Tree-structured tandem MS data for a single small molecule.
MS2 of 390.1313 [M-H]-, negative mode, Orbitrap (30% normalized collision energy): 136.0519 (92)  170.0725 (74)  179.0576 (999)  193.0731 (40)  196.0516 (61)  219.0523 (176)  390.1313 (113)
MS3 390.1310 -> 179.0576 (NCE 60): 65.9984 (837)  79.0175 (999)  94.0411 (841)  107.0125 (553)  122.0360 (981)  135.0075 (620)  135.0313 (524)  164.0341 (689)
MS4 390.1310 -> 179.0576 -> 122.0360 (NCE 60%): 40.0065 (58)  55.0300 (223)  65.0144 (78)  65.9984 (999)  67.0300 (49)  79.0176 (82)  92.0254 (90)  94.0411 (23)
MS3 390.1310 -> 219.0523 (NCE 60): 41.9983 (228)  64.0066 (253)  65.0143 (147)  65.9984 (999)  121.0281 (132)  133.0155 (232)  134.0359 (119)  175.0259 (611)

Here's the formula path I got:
C19H16N7O3- -(C12H9N3O)-> C7H7N4O2- -(C2H3NO)-> C5H4N3O-
C19H16N7O3- -(C10H9N3)-> C9H7N4O3-
{"formula": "C19H17N7O3", "smiles": "Cn1c(=O)c2c(ncn2CC(=O)Nc2ccc(-c3ccccc3)nn2)n(C)c1=O"}
